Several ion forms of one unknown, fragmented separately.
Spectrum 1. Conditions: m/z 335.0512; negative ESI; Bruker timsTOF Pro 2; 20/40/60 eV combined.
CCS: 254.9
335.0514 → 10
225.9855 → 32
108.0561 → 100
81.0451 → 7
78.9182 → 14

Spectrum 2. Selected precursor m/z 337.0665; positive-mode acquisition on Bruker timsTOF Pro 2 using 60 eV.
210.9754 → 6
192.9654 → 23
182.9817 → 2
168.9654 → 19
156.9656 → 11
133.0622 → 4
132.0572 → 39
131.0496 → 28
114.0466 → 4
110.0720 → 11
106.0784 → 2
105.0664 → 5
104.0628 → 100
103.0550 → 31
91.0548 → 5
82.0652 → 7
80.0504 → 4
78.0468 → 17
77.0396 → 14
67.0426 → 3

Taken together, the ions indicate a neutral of 336.0585 from 335.0512 as [M-H]-; 336.0592 from 337.0665 as [M+H]+.
formula	C14H17BrN4O
fragments	from the [M+H]+ precursor, 192.9654 C9H6Br+, 168.9654 C7H6Br+, 131.0496 C9H7O+, 104.0628 C8H8+, 103.0550 C8H7+
smiles	[nH]1cc(C(C)(C)NC(=O)c2cc(Br)ccc2CC)nn1
